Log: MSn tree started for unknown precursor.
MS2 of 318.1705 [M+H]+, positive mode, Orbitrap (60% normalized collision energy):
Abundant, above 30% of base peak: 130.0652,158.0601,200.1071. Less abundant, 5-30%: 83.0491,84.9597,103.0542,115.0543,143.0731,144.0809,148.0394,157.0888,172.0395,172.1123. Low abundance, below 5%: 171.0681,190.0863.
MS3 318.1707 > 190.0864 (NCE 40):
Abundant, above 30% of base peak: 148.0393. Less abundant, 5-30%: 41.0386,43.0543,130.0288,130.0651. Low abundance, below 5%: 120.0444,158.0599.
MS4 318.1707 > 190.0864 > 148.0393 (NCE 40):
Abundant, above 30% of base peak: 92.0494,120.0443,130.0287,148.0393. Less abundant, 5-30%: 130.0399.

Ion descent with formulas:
C18H24NO4+ -(C7H12O2)-> C11H12NO2+ -(C3H6)-> C8H6NO2+
Give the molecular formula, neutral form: C18H23NO4. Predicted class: Indoles and derivatives. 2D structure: CCCN1C(=O)C(O)(C2COC(C)(C)CC2=O)c2ccccc21.
